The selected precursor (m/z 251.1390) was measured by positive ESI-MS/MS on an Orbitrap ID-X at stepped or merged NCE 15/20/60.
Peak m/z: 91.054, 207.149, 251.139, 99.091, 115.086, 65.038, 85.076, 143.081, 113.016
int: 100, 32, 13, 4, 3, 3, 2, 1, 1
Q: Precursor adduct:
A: [M+H]+
Q: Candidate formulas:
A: C13H18N2O3 (-0.1 ppm), C11H20F2N2S (+0.8 ppm), C8H19ClN6O (+3.3 ppm), C7H19N6O2P (+4.1 ppm), C10H19FN2O4 (-4.6 ppm)
Q: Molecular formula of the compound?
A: C13H18N2O3
Q: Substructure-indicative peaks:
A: 91.054 = benzyl/tropylium
Q: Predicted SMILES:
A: O=C(OCc1ccccc1)N1CCNCC1CO
